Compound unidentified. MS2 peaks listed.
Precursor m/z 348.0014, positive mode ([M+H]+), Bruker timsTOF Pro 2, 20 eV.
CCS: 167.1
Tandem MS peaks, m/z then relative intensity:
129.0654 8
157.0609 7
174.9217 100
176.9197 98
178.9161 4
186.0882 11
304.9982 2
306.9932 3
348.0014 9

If [M+H]+ is correct, the neutral compound is 348.0014 - 1.0073 = 346.9941 Da.
The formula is C11H14BrN3O3S (+0.6 ppm, RDBE 6).
Fragment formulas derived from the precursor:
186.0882 C7H12N3O3+, loss of C4H3BrS
174.9217 C5H4BrS+, loss of C6H11N3O3
157.0609 C6H9N2O3+, loss of C5H6BrNS
129.0654 C5H9N2O2+, loss of C6H6BrNOS
The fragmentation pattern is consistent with NC(=O)C1CN(C(=O)NCc2cc(Br)cs2)CCO1, formula C11H14BrN3O3S.
